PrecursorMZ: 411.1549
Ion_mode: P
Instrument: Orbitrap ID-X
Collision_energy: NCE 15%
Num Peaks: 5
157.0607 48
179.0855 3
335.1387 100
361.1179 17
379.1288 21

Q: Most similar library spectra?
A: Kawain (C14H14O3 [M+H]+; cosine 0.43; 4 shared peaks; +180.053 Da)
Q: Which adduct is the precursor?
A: [M+H]+
Q: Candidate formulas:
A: C22H22N2O6 (-0.4 ppm), C10H22F4N8O3S (+1.1 ppm), C15H27F4O6P (-1.3 ppm); 86 CHNOPSFCl formulas within 5 ppm
Q: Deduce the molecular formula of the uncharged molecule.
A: C22H22N2O6
Q: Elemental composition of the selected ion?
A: C22H23N2O6+
Q: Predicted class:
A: Benzene and substituted derivatives / Diphenylmethanes
Q: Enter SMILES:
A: COc1cc(OC)nc(OC(C(=O)O)C(OC)(c2ccccc2)c2ccccc2)n1
Q: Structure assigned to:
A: Darusentan
